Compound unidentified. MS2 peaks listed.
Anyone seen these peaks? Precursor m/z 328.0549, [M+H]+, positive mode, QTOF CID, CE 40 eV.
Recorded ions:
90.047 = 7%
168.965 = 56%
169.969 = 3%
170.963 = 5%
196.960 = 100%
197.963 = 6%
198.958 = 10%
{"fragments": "196.960 C8H6BrO+, 168.965 C7H6Br+, 90.047 C7H6+", "formula": "C14H18BrNO3", "rdbe": "6", "groups": "amide; alcohol; benzene ring; morpholine; aryl bromide", "smiles": "Cc1cc(Br)cc(C(=O)N2CC(CO)OCC2C)c1"}
